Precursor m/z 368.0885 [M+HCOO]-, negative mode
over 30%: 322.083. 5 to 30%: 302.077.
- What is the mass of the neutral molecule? 323.0904
- Formula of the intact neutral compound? C15H15F2N3OS
- PRECURSOR_FORMULA: C16H16F2N3O3S-
- What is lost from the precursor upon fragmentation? CH2O2 (formic acid from the adduct) to 322.083
- Report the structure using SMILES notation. Cc1csc(-c2ccc(NC(=O)N3CCC(F)(F)C3)cc2)n1
- Which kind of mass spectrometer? Orbitrap ID-X
- Which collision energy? 15% (normalized)
